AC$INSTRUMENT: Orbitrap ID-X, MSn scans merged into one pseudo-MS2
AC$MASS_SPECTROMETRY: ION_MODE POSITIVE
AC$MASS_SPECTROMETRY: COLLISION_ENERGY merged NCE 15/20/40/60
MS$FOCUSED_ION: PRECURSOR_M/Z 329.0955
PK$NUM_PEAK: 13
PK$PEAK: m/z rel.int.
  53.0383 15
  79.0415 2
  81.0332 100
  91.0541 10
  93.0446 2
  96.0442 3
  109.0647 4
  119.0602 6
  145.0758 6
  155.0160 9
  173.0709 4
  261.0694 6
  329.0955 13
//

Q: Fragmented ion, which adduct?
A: [M+H]+
Q: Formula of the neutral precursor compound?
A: C17H16N2O3S
Q: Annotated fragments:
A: 155.0160 C7H7O2S+, 145.0758 C9H9N2+, 91.0541 C7H7+, 81.0332 C5H5O+, 53.0383 C4H5+
Q: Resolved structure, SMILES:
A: N(Cc1ccco1)(c1ccccn1)S(=O)(=O)c1ccc(C)cc1
Q: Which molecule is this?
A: N-(2-furylmethyl)-4-methyl-N-(2-pyridinyl)benzenesulfonamide
